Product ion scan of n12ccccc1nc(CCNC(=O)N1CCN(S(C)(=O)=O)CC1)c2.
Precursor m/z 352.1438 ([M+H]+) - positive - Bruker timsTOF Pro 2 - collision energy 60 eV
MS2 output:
strong (>30%): 132.0686 [C8H8N2+] 145.0765 [C9H9N2+]
medium (5-30%): 78.0346 [C5H4N+] 188.0823 [C10H10N3O+]
weak (<5%): 118.0657 131.0608 [C8H7N2+]
CCS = 171.8
